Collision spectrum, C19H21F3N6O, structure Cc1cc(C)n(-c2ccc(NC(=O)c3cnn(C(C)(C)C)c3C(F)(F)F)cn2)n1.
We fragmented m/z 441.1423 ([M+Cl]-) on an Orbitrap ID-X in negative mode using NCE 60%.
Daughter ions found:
64.006:0.06
65.014:0.24
106.003:0.12
121.076:0.10
135.017:1.00 = C4H2F3N2-
138.011:0.06
191.080:0.12 = C8H10F3N2-
